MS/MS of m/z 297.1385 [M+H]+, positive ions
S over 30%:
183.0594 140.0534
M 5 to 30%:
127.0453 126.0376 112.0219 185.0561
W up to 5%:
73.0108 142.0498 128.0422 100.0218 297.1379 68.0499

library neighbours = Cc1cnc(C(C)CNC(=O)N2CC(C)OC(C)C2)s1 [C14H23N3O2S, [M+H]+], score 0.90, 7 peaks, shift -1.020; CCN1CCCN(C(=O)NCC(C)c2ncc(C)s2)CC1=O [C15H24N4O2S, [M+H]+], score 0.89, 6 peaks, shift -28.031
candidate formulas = C11H14F2N8 (+0.9 ppm), C13H20N4O2S (+1.8 ppm), C11H22FN2O4P (+3.7 ppm), C10H24N4O2S2 (-9.6 ppm), C10H22Cl2N6 (+9.9 ppm); 27 CHNOPSFCl formulas within 10 ppm
formula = C13H20N4O2S
precursor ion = C13H21N4O2S+
fragments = 183.0594 C8H11N2OS+; 140.0534 C7H10NS+; 127.0453 C6H9NS+; 126.0376 C6H8NS+; 112.0219 C5H6NS+
smiles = CCN1CN(C(=O)NCC(C)c2nc(C)cs2)CC1=O
instrument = Bruker timsTOF Pro 2
collision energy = stepped 20/40/60 eV
ccs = 172.2
